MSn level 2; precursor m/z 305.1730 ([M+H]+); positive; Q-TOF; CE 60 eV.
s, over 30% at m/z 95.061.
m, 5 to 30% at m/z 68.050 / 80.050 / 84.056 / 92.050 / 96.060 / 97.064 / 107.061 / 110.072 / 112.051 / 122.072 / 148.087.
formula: C14H20N6O2
smiles: Cc1n[nH]c(C2CCC(CNC(=O)Cn3nccc3C)O2)n1
